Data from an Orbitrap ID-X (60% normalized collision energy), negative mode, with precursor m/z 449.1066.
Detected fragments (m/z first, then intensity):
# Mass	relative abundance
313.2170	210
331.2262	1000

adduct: [M+Cl]-
neutral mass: 414.1378
formula: C17H20F6N2O3
rdbe: 6
